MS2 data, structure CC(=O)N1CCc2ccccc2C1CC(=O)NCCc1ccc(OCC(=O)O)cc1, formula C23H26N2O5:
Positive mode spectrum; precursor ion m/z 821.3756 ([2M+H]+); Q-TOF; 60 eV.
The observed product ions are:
174.0921 100
132.0796 29
216.1029 26
175.0861 14
179.0695 6
219.1232 5
CCS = 267.0
